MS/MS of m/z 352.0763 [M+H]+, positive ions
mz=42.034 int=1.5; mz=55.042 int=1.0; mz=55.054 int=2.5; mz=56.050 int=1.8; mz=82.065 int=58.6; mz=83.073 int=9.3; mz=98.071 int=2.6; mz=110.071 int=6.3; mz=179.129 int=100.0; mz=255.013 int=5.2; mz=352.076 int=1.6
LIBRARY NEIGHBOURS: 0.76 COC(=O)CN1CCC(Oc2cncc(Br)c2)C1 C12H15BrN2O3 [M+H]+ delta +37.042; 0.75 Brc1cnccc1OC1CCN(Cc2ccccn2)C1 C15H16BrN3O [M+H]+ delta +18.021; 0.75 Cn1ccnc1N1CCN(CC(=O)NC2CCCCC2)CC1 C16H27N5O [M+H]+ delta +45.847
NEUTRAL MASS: 351.0695
FORMULA: C14H18BrN5O
FRAGMENTS: 255.013 C10H12BrN2O+, 179.129 C9H15N4+, 110.071 C5H8N3+, 83.073 C5H9N+, 82.065 C5H8N+
SMILES: Cc1nnc(CN2CCC(Oc3ccncc3Br)C2)n1C
INSTRUMENT: Orbitrap ID-X
COLLISION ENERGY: stepped or merged NCE 15/20/60
